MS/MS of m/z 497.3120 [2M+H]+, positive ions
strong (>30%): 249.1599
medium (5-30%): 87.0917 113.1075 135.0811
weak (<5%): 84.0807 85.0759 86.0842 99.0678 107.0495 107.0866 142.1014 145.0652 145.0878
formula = C14H20N2O2
rdbe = 6
smiles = Cc1ccccc1OC(C)C(=O)N1CCNCC1
name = 2-(2-methylphenoxy)-1-(piperazin-1-yl)propan-1-one
instrument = Bruker timsTOF Pro 2
collision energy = stepped 20/40/60 eV
ccs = 220.8
